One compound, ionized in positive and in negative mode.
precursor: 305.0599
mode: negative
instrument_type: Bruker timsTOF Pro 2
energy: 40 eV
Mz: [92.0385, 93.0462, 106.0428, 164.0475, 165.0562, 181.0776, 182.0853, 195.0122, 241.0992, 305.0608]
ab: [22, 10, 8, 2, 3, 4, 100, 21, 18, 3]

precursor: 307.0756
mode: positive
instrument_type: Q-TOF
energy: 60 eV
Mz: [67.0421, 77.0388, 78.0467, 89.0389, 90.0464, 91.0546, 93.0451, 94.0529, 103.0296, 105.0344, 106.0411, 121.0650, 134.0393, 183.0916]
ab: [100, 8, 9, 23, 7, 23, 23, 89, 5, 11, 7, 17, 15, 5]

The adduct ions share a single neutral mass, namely 306.0672 from 305.0599 as [M-H]-, 306.0683 from 307.0756 as [M+H]+.
Which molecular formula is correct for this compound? C14H14N2O4S
What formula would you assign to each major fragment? from the [M-H]- precursor, 195.0122 C9H7O3S-; 106.0428 C7H6O-; 93.0462 C5H5N2-; 92.0385 C5H4N2-
What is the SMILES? COC(=O)c1ccc(S(=O)(=O)Nc2ccncc2)c(C)c1
